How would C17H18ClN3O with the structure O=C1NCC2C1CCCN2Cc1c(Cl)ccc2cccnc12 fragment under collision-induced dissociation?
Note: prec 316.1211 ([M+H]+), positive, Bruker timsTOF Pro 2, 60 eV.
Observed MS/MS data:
m/z 176.0268=0.41; 141.0580=1.00; 140.0503=0.08; 114.0473=0.06
